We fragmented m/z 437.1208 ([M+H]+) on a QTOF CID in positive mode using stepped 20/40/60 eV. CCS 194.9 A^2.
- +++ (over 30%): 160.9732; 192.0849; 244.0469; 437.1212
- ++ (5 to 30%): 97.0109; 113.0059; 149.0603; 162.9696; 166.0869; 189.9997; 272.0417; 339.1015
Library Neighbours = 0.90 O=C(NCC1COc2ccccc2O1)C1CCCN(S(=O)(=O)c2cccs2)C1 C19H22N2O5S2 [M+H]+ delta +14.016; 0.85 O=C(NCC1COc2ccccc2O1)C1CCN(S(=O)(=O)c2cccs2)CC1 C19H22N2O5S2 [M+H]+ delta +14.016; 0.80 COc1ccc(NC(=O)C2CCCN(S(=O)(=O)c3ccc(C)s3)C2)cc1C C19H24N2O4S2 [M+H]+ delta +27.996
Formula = C20H24N2O5S2
Fragments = 339.1015 C15H19N2O5S+, 272.0417 C11H14NO3S2+, 244.0469 C10H14NO2S2+, 189.9997 C6H8NO2S2+, 166.0869 C9H12NO2+, 160.9732 C5H5O2S2+, 149.0603 C9H9O2+, 97.0109 C5H5S+
Smiles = Cc1ccc(S(=O)(=O)N2CCCC(C(=O)NCC3COc4ccccc4O3)C2)s1
